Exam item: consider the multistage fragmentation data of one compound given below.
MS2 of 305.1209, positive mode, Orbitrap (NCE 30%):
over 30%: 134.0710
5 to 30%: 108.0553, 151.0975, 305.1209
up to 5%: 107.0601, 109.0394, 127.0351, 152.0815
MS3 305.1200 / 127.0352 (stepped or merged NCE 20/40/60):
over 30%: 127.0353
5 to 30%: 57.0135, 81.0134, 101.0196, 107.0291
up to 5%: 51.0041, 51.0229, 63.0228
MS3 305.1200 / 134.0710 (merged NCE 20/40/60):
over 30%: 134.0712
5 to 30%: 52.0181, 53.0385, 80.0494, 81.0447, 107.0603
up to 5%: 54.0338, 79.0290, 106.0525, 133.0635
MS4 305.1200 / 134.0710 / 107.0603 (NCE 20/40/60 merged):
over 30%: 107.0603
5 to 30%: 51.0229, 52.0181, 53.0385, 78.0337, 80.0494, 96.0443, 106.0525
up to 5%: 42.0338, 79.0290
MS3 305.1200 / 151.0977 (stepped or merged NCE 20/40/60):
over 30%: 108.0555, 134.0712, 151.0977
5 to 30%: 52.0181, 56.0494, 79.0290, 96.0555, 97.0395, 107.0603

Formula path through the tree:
C15H15F2N4O+, minus C8H10N4O gives C7H5F2+
C15H15F2N4O+, minus C8H7F2NO gives C7H8N3+, minus CHN gives C6H7N2+
C15H15F2N4O+, minus C8H4F2O gives C7H11N4+
ADDUCT	[M+H]+
FORMULA	C15H14F2N4O
SMILES	O=C(Cc1ccc(F)cc1F)NC1CN(c2cnccn2)C1
